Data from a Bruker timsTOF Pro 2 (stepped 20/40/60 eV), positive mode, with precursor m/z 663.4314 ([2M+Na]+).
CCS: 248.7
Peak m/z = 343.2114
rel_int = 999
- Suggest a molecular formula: C17H28N4O2
